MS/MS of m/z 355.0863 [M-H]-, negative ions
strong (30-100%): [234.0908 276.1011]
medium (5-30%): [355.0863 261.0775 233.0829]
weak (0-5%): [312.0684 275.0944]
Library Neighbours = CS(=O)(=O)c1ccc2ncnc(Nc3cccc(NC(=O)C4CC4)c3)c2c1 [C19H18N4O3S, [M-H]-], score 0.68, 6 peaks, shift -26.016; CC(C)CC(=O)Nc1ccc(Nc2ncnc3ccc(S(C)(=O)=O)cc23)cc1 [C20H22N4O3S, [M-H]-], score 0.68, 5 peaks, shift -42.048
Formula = C17H16N4O3S
Precursor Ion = C17H15N4O3S-
Name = N-{4-[(6-methanesulfonylquinazolin-4-yl)amino]phenyl}acetamide
Smiles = CC(=O)Nc1ccc(Nc2ncnc3ccc(S(C)(=O)=O)cc23)cc1
Instrument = Bruker timsTOF Pro 2
Collision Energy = 40 eV
Ccs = 189.8
